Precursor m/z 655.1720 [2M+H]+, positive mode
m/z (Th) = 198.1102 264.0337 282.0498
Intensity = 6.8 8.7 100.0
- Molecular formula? C14H12F3N3O3
- Which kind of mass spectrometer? Bruker timsTOF Pro 2
- CE: 60 eV
- Collision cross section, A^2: 254.0
